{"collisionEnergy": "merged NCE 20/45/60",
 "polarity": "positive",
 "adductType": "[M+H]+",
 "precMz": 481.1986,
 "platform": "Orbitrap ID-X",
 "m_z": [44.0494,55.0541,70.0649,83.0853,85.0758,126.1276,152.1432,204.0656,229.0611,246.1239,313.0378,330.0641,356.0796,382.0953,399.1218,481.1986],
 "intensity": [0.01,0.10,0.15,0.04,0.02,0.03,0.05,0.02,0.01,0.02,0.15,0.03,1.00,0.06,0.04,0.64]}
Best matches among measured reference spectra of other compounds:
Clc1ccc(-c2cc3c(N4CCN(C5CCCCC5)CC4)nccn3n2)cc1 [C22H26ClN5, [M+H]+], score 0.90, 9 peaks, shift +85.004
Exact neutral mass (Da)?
480.1928
Candidate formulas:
C21H38Cl2N4S2 (-0.4 ppm), C18H33ClN6O5S (-1.8 ppm), C26H29ClN4O3 (-3.1 ppm); 149 CHNOPSFCl formulas within 5 ppm
What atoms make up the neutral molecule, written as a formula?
C26H29ClN4O3
Q: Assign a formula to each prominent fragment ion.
382.0953 C20H17ClN3O3+, 356.0796 C18H15ClN3O3+, 313.0378 C16H10ClN2O3+, 70.0649 C4H8N+, 55.0541 C4H7+
Canonical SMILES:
Clc1ccc(-n2c(N3CCN(C4CCCCC4)CC3)nc3cc(C(=O)OC)ccc3c2=O)cc1
